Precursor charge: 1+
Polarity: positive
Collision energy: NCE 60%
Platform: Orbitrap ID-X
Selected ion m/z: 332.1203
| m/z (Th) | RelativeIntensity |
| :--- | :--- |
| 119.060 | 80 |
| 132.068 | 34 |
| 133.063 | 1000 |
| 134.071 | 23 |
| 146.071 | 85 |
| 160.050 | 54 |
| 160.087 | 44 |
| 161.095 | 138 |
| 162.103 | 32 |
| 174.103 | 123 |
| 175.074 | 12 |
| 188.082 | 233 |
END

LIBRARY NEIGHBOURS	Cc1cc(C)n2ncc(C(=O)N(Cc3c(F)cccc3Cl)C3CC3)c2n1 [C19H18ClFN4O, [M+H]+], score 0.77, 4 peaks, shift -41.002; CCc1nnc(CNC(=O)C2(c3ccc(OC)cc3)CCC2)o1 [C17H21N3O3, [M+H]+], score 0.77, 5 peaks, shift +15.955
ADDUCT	[M+H]+
FORMULA	C17H15F2N3O2
SMILES	CCn1c(NC(=O)COc2ccc(F)cc2F)nc2ccccc21
